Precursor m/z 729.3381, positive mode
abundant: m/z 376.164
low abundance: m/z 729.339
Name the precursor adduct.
[2M+Na]+
Chemical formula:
C20H23N3O3
Main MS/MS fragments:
376.164 C20H23N3NaO3+
Which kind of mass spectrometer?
Bruker timsTOF Pro 2
Which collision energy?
20 eV
CCS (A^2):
274.5
